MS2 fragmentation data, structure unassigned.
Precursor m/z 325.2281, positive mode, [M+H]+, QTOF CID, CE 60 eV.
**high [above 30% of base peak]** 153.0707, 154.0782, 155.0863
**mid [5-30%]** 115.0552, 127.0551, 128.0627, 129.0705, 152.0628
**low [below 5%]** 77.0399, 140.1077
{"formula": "C21H28N2O", "name": "2-methyl-N-{1-[2-(naphthalen-2-yl)ethyl]piperidin-4-yl}propanamide", "smiles": "CC(C)C(=O)NC1CCN(CCc2ccc3ccccc3c2)CC1"}
